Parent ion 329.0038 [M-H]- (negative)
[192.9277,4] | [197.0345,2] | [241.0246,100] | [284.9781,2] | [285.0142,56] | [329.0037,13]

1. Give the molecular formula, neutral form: C14H6N2O8
2. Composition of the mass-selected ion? C14H5N2O8-
3. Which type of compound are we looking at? Pyrroloquinolines
4. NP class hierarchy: Alkaloids > Nicotinic acid alkaloids
5. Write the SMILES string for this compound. O=C(O)c1cc(C(=O)O)c2c(n1)C(=O)C(=O)c1cc(C(=O)O)[nH]c1-2
6. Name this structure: pyrroloquinoline quinone
7. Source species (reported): Theonella swinhoei
8. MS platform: Orbitrap ID-X
9. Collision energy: 15% (normalized)
